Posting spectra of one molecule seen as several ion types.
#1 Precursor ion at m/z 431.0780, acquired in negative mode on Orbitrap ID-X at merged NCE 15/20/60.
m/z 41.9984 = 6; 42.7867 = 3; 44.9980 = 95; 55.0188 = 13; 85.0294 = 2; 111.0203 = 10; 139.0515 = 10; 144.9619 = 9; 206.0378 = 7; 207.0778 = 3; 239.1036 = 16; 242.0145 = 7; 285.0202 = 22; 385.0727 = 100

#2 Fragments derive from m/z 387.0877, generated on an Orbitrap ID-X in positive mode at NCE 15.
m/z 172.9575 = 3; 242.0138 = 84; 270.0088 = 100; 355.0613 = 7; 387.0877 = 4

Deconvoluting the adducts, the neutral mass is 386.0798 from 431.0780 as [M+HCOO]-, 386.0804 from 387.0877 as [M+H]+.
Top-ranked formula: C17H20Cl2N2O4. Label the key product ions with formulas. from the [M+HCOO]- precursor, 385.0727 C17H19Cl2N2O4-; 285.0202 C12H11Cl2N2O2-; 239.1036 C11H15N2O4-; 55.0188 C3H3O-; 44.9980 CHO2-. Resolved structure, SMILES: COC(=O)C(C)CNC(=O)C1CCCN1C(=O)c1cc(Cl)cc(Cl)c1.
